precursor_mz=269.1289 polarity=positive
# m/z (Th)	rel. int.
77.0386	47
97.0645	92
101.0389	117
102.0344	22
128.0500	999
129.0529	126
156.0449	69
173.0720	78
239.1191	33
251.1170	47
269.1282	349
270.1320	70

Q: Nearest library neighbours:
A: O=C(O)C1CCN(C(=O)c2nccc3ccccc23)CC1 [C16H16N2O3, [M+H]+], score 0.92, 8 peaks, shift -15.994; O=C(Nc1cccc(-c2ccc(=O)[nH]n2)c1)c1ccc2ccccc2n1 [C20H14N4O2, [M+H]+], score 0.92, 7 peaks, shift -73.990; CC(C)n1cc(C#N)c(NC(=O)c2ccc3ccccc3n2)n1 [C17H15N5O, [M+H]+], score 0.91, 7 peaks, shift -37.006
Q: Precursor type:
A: [M+H-H2O]+
Q: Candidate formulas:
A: C16H18N2O3 (+1.6 ppm), C14H23O4P (-4.2 ppm), C11H24FO5P (-8.2 ppm), C9H23N2O6P (+9.8 ppm); 31 CHNOPSFCl formulas within 10 ppm
Q: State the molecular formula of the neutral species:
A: C16H18N2O3
Q: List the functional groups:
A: amide; alcohol; benzene ring; pyridine
Q: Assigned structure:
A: O=C(NCC1(O)CCOCC1)c1nccc2ccccc12
Q: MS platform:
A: Bruker timsTOF Pro 2
Q: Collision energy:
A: 20/40/60 eV combined
Q: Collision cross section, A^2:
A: 158.8
